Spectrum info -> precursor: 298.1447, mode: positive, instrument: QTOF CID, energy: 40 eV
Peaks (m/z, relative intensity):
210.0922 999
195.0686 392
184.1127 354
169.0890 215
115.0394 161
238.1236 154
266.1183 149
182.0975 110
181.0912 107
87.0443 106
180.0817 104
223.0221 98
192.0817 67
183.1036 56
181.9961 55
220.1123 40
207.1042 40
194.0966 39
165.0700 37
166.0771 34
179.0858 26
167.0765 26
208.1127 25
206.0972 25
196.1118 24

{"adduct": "[M+H]+", "formula": "C18H19NO3", "groups": "ester, amide, methoxy, benzene ring", "smiles": "COC(=O)CCC(=O)N(C)c1ccccc1-c1ccccc1"}
